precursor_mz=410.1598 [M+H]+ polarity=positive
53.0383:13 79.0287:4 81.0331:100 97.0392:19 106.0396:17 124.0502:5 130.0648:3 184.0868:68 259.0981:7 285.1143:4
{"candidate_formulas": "C20H24FNO7 (-2.8 ppm), C24H19N5O2 (-3.3 ppm), C12H26ClF2N5O6 (-3.5 ppm), C17H24F4N3O2P (-4.2 ppm), C18H24ClF4N3O (-4.6 ppm); 68 CHNOPSFCl formulas within 5 ppm", "formula": "C24H19N5O2", "precursor_ion": "C24H20N5O2+", "fragments": "81.0331 C5H5O+, 53.0383 C4H5+", "rdbe": "18", "smiles": "O=C(NCc1ccco1)c1cccc(Nc2c(-c3ccccc3)nc3cnccn23)c1", "name": "N-[(FURAN-2-YL)METHYL]-3-({2-PHENYLIMIDAZO[1,2-A]PYRAZIN-3-YL}AMINO)BENZAMIDE", "instrument": "Orbitrap ID-X", "collision_energy": "60% (normalized)"}
